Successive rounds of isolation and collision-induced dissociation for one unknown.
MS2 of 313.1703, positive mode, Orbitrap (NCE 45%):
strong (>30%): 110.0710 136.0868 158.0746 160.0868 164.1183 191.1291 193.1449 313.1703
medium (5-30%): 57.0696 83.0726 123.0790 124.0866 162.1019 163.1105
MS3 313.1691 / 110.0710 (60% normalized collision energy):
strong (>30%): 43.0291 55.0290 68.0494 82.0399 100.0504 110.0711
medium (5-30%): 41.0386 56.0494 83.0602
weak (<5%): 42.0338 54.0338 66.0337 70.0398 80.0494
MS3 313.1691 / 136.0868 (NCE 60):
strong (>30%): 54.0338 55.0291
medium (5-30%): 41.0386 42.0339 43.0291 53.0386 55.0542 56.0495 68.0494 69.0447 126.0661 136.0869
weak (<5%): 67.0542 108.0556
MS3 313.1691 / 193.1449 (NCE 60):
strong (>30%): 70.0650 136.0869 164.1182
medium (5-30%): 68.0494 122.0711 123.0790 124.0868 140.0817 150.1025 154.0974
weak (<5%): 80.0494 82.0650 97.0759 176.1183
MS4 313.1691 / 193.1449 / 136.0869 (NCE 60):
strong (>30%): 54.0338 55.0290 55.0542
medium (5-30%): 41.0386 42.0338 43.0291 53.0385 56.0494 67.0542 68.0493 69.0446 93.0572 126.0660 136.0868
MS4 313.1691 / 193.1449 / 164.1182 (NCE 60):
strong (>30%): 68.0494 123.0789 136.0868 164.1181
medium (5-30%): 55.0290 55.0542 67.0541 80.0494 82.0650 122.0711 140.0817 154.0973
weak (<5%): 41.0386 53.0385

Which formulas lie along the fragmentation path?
C14H25N4O2S+, minus C9H17NO2S gives C5H8N3+
C14H25N4O2S+, minus C7H15NO2S gives C7H10N3+
C14H25N4O2S+, minus C4H8O2S gives C10H17N4+, minus C3H7N gives C7H10N3+
C14H25N4O2S+, minus C4H8O2S gives C10H17N4+, minus CH3N gives C9H14N3+
Which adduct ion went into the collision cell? [M+H]+
Neutral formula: C14H24N4O2S
Give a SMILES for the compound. CC(C)CS(=O)(=O)N1CCCC(c2nnc3n2CCC3)C1
Name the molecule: 1-(2-methylpropanesulfonyl)-3-{5H,6H,7H-pyrrolo[2,1-c][1,2,4]triazol-3-yl}piperidine
